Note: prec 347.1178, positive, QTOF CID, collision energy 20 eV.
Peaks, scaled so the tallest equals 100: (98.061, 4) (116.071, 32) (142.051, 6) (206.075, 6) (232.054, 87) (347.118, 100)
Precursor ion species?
[M+H]+
Formula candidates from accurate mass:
C16H18N4O3S (+1.6 ppm), C11H22O12 (-1.7 ppm), C11H13F3N8O2 (-2.4 ppm), C13H17ClF2N6O (-4.4 ppm); 91 CHNOPSFCl formulas within 10 ppm
Top-ranked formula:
C16H18N4O3S
Label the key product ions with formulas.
232.054 C11H10N3OS+, 206.075 C10H12N3S+, 116.071 C5H10NO2+
Lost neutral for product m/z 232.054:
C5H9NO2
Q: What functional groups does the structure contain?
carboxylic acid; urea; benzene ring; pyrrolidine
Molecule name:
1-{[5-(3,5-dimethylphenyl)-1,3,4-thiadiazol-2-yl]carbamoyl}pyrrolidine-3-carboxylic acid
Can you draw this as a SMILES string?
Cc1cc(C)cc(-c2nnc(NC(=O)N3CCC(C(=O)O)C3)s2)c1
